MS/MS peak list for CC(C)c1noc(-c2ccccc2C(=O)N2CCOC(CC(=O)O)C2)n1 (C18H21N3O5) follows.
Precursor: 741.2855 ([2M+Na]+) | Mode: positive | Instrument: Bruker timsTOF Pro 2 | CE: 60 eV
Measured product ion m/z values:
150.0505 : 5
168.0640 : 10 C6H11NNaO3+
192.0776 : 3
197.1290 : 4
382.1373 : 100 C18H21N3NaO5+
Ion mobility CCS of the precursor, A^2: 256.7
